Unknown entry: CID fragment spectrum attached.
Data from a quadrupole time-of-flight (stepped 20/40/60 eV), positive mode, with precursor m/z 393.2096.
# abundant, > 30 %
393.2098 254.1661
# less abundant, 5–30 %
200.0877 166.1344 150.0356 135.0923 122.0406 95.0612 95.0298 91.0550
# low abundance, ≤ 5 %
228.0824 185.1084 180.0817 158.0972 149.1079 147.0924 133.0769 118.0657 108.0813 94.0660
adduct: [M+H]+
formula: C23H25FN4O
smiles: Cn1cc(CC2CCN(C(C(=O)Nc3ccc(F)cc3)c3ccccc3)C2)cn1
